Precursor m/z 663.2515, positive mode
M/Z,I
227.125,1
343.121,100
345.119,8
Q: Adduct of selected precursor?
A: [2M+Na]+
Q: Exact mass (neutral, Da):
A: 320.1307
Q: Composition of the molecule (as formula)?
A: C15H20N4O2S
Q: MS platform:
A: Bruker timsTOF Pro 2
Q: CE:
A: stepped 20/40/60 eV
Q: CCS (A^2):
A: 251.9
